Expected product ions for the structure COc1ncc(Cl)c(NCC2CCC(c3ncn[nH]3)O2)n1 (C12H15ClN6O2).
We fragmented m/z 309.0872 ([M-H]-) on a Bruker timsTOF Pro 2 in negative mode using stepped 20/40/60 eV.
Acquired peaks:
# m/z|rel_int|annotation
309.088|100|C12H14ClN6O2-
108.057|68|C5H6N3-
158.013|24|C5H5ClN3O-
200.024|24|C7H7ClN3O2-
226.040|23|C9H9ClN3O2-
291.078|15|C12H12ClN6O-
143.997|10|C4H3ClN3O-
107.013|8|
100.992|3|C3H2ClN2-
170.013|3|C6H5ClN3O-
210.044|2|C9H9ClN3O-
184.029|2|C7H7ClN3O-
